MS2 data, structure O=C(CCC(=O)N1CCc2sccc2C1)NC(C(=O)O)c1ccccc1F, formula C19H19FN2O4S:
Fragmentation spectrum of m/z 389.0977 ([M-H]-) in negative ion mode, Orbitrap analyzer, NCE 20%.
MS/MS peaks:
206.0616(1.000);345.1076(0.439) [C18H18FN2O2S-];186.0554(0.340) [C11H8NO2-];138.0378(0.216) [C7H8NS-];325.1013(0.059) [C18H17N2O2S-];220.0433(0.058) [C11H10NO2S-];219.0592(0.058) [C11H11N2OS-];189.0663(0.023);111.0270(0.020) [C6H7S-]
